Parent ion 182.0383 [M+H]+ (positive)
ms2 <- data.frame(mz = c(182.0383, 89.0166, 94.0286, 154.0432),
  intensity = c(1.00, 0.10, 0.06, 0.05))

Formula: C7H7N3OS
Fragments: 154.0432 C6H8N3S+
Neutral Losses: CO (carbon monoxide) to 154.0432
Groups: thioether; furan
Smiles: CSc1n[nH]c(-c2ccco2)n1
Instrument: Orbitrap ID-X
Collision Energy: NCE 20%
